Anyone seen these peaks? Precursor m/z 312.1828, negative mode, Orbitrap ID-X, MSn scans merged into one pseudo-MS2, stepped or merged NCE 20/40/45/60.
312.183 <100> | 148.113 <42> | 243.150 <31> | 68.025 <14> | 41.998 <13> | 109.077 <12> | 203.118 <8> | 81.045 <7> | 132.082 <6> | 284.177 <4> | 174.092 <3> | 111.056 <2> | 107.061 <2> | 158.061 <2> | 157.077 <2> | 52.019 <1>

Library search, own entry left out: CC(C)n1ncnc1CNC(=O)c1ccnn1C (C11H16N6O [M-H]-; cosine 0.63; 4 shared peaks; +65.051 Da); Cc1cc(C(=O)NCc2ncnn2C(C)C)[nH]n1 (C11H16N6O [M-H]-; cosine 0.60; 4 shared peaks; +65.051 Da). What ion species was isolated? [M-H]-. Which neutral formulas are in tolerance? C13H28FNO6 (0.0 ppm), C17H23N5O (-0.6 ppm), C16H27NO5 (+3.7 ppm); 9 CHNOPSFCl formulas within 5 ppm. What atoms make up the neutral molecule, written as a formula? C17H23N5O. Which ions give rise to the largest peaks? 243.150 C15H19N2O-, 148.113 C10H14N-, 68.025 C2H2N3-. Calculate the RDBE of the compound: 9. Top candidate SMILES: n1nccn1CC1CN(C(=O)Nc2ccc(C(C)(C)C)cc2)C1.
